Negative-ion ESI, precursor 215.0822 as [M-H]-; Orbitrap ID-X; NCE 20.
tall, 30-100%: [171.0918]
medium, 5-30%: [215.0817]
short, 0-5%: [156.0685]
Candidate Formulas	C9H16ClF3 (+1.0 ppm), C12H12N2O2 (-1.9 ppm), C7H13ClN6 (+2.1 ppm), C7H12F4N2O (+4.2 ppm)
Formula	C12H12N2O2
Neutral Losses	CO2 (carbon dioxide) to 171.0918
Smiles	CCc1[nH]c(-c2ccccc2)nc1C(=O)O
Name	5-ethyl-2-phenyl-1H-imidazole-4-carboxylic acid
